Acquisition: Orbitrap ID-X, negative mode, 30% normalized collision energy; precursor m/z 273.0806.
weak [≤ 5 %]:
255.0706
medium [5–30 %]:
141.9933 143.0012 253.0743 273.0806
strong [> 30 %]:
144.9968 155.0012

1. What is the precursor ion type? [M-H]-
2. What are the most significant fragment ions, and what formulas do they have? 253.0743 C12H14ClN2O2-, 144.9968 C5H3ClFN2-
3. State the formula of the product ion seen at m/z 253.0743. C12H14ClN2O2-
4. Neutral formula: C12H16ClFN2O2
5. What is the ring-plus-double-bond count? 5
6. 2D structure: OC1(CCNc2c(F)cncc2Cl)CCOCC1
